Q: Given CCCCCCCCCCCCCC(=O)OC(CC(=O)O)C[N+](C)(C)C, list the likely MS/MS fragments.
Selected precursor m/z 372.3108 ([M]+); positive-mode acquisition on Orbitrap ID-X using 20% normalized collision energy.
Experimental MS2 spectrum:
60.0803 ... 22
85.0277 ... 100
144.1013 ... 3
211.2053 ... 7
313.2378 ... 15
372.3116 ... 65
